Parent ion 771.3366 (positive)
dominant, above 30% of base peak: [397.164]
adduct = [2M+Na]+
formula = C22H22N4O2
fragments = 397.164 C22H22N4NaO2+
instrument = Bruker timsTOF Pro 2
collision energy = 40 eV
ccs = 277.5
